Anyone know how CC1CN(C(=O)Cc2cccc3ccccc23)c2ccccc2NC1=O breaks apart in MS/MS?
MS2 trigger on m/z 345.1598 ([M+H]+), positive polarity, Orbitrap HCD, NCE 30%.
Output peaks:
69.033|14;
119.049|41;
121.076|23;
141.070|40;
149.107|4;
159.091|36;
177.102|100;
259.124|7
